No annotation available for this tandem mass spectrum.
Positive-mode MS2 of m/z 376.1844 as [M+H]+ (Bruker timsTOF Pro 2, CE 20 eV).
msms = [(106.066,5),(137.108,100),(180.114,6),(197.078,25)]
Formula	C20H23F2N3O2
Smiles	Cc1ccc(CN(C)C(=O)NC2CCCc3cc(OC(F)F)ccc32)nc1
